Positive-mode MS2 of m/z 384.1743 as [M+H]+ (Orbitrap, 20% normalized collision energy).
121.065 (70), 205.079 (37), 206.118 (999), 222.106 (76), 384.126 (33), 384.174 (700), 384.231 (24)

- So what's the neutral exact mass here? 383.1667
- Possible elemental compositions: C21H25N3O2S (+0.7 ppm), C18H23F6NO (-3.5 ppm), C18H24ClF2N5 (-4.7 ppm); 40 CHNOPSFCl formulas within 5 ppm
- Identify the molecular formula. C21H25N3O2S
- Fragment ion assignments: 222.106 C11H16N3S+; 206.118 C12H16NO2+; 121.065 C8H9O+
- Which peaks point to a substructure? 121.065 = methoxybenzyl
- Write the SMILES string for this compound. COc1ccc(CCC(=O)NCCn2nc(C)c(-c3cccs3)c2C)cc1
